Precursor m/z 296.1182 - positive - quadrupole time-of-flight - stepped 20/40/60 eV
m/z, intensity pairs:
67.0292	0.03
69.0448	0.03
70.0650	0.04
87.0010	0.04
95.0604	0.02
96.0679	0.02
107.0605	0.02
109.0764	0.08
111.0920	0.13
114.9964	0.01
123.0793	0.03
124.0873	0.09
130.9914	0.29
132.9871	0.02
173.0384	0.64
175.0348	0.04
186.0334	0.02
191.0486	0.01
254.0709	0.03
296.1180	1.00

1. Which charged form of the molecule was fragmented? [M+H]+
2. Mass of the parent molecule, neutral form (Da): 295.1103
3. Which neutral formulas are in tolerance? C12H17N5O2S (+2.1 ppm), C7H12F3N9O (-2.6 ppm), C9H15F6N3O (-3.4 ppm), C7H18ClN9S (+5.0 ppm), C14H15F2N3O2 (-7.8 ppm); 28 CHNOPSFCl formulas within 10 ppm
4. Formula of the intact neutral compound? C12H17N5O2S
5. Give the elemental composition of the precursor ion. C12H18N5O2S+
6. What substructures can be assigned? sulfonamide; imidazole; pyrimidine
7. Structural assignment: Cc1cc(C)nc(NS(=O)(=O)c2cn(C(C)C)cn2)n1
